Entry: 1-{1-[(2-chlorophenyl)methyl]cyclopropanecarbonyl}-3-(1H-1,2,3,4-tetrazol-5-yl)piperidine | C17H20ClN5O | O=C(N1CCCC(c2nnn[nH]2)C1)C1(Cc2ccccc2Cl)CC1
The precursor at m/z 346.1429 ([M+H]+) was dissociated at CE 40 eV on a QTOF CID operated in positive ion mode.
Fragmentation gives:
130.078 999
165.047 819
129.071 630
125.016 503
193.042 171
151.032 119
137.016 108
115.055 76
Collision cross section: 171.9
